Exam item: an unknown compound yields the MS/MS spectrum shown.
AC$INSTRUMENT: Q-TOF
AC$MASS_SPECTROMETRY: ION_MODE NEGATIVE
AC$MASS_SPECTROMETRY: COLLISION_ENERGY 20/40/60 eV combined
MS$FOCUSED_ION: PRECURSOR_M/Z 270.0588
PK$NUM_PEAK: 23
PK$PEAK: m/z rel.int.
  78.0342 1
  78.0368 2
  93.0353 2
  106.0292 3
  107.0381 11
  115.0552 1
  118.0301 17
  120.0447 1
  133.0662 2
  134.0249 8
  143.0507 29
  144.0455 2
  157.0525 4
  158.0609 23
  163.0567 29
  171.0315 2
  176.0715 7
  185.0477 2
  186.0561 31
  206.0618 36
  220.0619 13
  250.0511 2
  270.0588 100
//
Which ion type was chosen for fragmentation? [M-H]-
What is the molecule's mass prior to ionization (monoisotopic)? 271.0656
Looking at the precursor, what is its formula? C12H10F2NO4-
Fragment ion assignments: 220.0619 C11H10NO4-, 206.0618 C11H9FNO2-, 186.0561 C11H8NO2-, 158.0609 C10H8NO-, 118.0301 C7H4NO-
Annotate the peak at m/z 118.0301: C7H4NO-
Fragment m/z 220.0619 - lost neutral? CF2
What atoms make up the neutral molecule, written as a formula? C12H11F2NO4
Identified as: 5-(2,2-difluoro-1-methylcyclopropaneamido)-2-hydroxybenzoic acid
Please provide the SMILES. CC1(C(=O)Nc2ccc(O)c(C(=O)O)c2)CC1(F)F
